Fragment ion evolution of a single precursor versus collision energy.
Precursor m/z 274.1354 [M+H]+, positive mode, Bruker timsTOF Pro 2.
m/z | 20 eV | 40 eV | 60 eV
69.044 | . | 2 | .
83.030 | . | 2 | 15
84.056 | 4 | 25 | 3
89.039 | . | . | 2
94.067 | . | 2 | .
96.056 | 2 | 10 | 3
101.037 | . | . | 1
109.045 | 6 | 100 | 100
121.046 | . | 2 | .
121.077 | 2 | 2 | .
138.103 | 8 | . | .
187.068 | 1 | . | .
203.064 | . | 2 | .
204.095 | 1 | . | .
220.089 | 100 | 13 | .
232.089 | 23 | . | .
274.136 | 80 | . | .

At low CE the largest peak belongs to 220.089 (C11H11FN3O+); by high CE, 109.045 (C7H6F+) is largest.
{"fragments": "232.089 C12H11FN3O+; 220.089 C11H11FN3O+; 109.045 C7H6F+; 84.056 C3H6N3+", "formula": "C15H16FN3O", "smiles": "O=C(Cc1ccccc1F)Nc1cnn(CC2CC2)c1", "name": "N-[1-(cyclopropylmethyl)-1H-pyrazol-4-yl]-2-(2-fluorophenyl)acetamide"}
